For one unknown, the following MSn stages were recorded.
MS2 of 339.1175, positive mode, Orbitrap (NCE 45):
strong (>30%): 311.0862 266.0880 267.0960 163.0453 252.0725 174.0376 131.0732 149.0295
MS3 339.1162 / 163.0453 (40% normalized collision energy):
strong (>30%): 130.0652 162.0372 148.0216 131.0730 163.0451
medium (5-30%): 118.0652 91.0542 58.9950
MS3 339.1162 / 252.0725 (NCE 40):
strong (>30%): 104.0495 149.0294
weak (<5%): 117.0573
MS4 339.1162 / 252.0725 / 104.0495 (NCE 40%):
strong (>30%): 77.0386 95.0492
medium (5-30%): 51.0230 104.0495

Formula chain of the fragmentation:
C19H19N2O2S+, minus C4H7O2 gives C15H12N2S+, minus C8H6NS gives C7H6N+
Q: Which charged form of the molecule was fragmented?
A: [M+H]+
Q: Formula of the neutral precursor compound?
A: C19H18N2O2S
Q: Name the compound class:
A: Amines
Q: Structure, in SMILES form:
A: CCOC(=O)c1ccc(N(C)c2csc(-c3ccccc3)n2)cc1
Q: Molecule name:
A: Neuropathiazol
